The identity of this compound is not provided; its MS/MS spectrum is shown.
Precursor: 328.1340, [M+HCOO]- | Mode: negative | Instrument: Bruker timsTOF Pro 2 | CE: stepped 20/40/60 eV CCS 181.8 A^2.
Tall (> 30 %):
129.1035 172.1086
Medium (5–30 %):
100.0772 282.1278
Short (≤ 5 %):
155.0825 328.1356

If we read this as [M+HCOO]-, the neutral should be 328.1340 - 44.9982 = 283.1358 Da.
Accurate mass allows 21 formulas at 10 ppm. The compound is C13H21N3O2S (+1.2 ppm, 5 rings plus double bonds).
Can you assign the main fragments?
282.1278 C13H20N3O2S-, loss of formic acid from the adduct (CH2O2)
172.1086 C7H14N3O2-, loss of C7H8O2S
129.1035 C6H13N2O-, loss of C8H9NO3S
100.0772 C5H10NO-, loss of C9H12N2O3S
Bond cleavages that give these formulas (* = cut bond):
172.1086 *NC(=O)NCCNC(=O)C(C)C
129.1035 *NCCNC(=O)C(C)C
100.0772 *CNC(=O)C(C)C
Answer: C13H21N3O2S, CC(C)C(=O)NCCNC(=O)NCCc1cccs1
